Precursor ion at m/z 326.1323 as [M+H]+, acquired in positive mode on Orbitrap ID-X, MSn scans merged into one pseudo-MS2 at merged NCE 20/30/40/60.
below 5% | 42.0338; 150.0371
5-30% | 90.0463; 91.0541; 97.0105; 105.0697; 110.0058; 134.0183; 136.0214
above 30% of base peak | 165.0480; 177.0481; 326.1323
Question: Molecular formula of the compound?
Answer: C18H19N3OS
Question: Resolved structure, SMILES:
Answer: Cn1nc(-c2cccs2)cc1CNC(=O)CCc1ccccc1
